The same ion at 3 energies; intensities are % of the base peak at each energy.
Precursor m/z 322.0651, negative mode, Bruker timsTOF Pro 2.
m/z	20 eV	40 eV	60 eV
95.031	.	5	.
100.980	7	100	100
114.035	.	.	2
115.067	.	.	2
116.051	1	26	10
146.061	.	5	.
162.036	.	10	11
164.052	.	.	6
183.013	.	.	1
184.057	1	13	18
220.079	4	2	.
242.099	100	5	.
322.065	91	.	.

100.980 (C4H2ClO-) becomes the base peak at high energy, while 242.099 (C15H13FNO-) holds that role at low energy.
How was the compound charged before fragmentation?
[M-H]-
Fragment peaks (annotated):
242.099 C15H13FNO-; 184.057 C12H7FN-; 162.036 C9H5FNO-; 116.051 C8H6N-; 100.980 C4H2ClO-
Which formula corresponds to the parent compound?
C16H15ClFNO3
State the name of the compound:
2-chloro-N-[4-(3-fluorophenyl)oxan-4-yl]furan-3-carboxamide
Identify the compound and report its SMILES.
O=C(NC1(c2cccc(F)c2)CCOCC1)c1ccoc1Cl
